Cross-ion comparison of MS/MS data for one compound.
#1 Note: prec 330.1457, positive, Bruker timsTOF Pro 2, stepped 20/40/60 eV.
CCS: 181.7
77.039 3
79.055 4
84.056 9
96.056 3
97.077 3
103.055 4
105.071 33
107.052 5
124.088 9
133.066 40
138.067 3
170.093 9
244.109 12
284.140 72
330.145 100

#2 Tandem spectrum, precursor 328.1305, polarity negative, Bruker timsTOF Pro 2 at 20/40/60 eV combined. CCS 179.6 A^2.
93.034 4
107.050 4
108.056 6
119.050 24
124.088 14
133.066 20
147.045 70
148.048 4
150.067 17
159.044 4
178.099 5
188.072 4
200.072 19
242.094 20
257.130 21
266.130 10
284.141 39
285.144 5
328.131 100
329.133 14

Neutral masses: 329.1384 from 330.1457 as [M+H]+; 329.1378 from 328.1305 as [M-H]-.
{"formula": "C17H19N3O4", "fragments": "from the [M+H]+ precursor, 284.140 C16H18N3O2+; 244.109 C13H14N3O2+; 133.066 C9H9O+; 105.071 C8H9+; 84.056 C3H6N3+", "smiles": "CC(C)(C(=O)O)n1cc(NC(=O)C2COc3ccccc3C2)cn1"}
